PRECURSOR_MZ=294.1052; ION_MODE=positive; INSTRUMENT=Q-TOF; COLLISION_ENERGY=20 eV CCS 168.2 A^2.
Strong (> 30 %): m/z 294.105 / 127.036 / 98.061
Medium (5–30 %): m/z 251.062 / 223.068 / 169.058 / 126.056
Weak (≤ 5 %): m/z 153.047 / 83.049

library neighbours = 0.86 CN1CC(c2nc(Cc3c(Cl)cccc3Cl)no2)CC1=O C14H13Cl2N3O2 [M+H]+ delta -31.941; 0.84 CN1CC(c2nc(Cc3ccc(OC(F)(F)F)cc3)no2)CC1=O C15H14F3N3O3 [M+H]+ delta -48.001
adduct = [M+H]+
candidate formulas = C14H13F2N3O2 (+1.2 ppm), C17H15N3S (-2.5 ppm), C11H14F3N3O3 (-2.7 ppm), C12H18F2NO3P (-4.5 ppm), C8H18ClF2N3O4 (+8.6 ppm); 34 CHNOPSFCl formulas within 10 ppm
formula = C14H13F2N3O2
fragments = 223.068 C11H9F2N2O+, 127.036 C7H5F2+, 98.061 C5H8NO+
smiles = CN1CC(c2nc(Cc3ccc(F)cc3F)no2)CC1=O
name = 4-{3-[(2,4-difluorophenyl)methyl]-1,2,4-oxadiazol-5-yl}-1-methylpyrrolidin-2-one
